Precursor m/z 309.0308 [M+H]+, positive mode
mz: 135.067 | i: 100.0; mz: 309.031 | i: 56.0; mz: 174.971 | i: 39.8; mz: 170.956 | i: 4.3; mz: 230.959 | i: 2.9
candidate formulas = C13H10Cl2N4O (+1.2 ppm), C9H15Cl2FO6 (+1.8 ppm), C7H11ClF2N2O7 (+4.0 ppm), C14H10FO5P (-4.8 ppm); 45 CHNOPSFCl formulas within 5 ppm
formula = C13H10Cl2N4O
fragments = 174.971 C7H5Cl2O+, 135.067 C6H7N4+
groups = phenol; aniline nitrogen; benzene ring; aryl chloride
smiles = Oc1c(Cl)cc(Cl)cc1CNc1ccc2n[nH]nc2c1
instrument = Orbitrap ID-X
collision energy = NCE 20%
